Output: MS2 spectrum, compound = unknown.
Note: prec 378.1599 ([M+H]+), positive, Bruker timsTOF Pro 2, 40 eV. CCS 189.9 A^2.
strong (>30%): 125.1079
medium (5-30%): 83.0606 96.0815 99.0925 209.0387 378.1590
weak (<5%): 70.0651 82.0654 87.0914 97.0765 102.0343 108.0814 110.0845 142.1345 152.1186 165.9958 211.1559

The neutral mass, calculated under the [M+H]+ assumption, is 378.1599 - 1.0073 = 377.1526 Da.
Elemental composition C17H23N5O3S (+1.2 ppm, RDBE 9), picked from 93 formulas within 10 ppm.
Observed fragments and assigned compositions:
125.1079 C7H13N2+, loss of C10H11N3O3S
110.0845 C6H10N2+, loss of C11H14N3O3S
99.0925 C5H11N2+, loss of C12H13N3O3S
97.0765 C5H9N2+, loss of C12H15N3O3S
96.0815 C6H10N+, loss of C11H14N4O3S
83.0606 C4H7N2+, loss of C13H17N3O3S
82.0654 C5H8N+, loss of C12H16N4O3S
Substructures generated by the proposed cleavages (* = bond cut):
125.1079 *CC1CN2CCN1CC2
110.0845 *C1CN2CCN1CC2
99.0925 *CN1CCN(*)CC1
97.0765 *CN1CCN(*)CC1
We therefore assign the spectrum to CC(NS(=O)(=O)c1cccc(C#N)c1)C(=O)NCC1CN2CCN1CC2, a compound of formula C17H23N5O3S.
Stereoisomers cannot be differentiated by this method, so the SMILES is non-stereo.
